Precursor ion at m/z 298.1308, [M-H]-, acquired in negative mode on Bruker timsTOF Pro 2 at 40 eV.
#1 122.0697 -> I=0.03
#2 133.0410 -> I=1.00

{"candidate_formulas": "C15H17N5O2 (-0.5 ppm), C9H23Cl2N7 (-3.8 ppm), C14H21NO6 (+4.0 ppm), C13H22N3O3P (-6.0 ppm), C15H22FNO2S (+8.5 ppm); 24 CHNOPSFCl formulas within 10 ppm", "formula": "C15H17N5O2", "smiles": "Cc1nnc(C2OCCC2CNc2nc3ccccc3o2)[nH]1"}
